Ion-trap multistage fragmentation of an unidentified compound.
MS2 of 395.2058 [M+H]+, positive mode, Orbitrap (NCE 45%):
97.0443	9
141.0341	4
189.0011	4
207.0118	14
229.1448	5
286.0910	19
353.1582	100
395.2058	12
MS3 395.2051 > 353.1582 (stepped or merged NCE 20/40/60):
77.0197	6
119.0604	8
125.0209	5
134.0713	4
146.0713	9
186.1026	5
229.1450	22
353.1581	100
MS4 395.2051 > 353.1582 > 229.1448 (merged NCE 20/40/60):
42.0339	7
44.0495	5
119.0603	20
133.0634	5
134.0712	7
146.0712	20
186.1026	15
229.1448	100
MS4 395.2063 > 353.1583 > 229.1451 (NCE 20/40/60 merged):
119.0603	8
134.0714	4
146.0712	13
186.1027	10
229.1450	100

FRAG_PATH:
C20H26F3N4O+ -(C3H6)-> C17H20F3N4O+ -(C4H3F3O)-> C13H17N4+
C20H26F3N4O+ -(C3H6)-> C17H20F3N4O+ -(C4H3F3O)-> C13H17N4+
{"formula": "C20H25F3N4O", "smiles": "CC(C)n1c(N2CC3CN(C(=O)CCC(F)(F)F)CC3C2)nc2ccccc21"}
